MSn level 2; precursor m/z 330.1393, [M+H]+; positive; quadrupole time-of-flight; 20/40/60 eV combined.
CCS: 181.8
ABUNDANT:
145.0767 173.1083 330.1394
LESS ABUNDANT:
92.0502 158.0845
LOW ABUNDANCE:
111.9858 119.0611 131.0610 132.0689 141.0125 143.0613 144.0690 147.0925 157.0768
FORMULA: C16H19N5OS
SMILES: CCn1c(C(C)NC(=O)c2csc(CN)n2)nc2ccccc21
